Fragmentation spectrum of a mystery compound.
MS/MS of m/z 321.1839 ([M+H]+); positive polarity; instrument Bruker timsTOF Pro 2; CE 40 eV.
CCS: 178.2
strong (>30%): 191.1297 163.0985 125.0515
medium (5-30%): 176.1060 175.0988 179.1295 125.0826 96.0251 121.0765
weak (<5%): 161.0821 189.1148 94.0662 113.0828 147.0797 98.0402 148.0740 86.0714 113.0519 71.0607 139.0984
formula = C15H21FN6O
smiles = CN(C)c1nnc(C2CC(O)C(CNc3ccc(F)cn3)C2)[nH]1
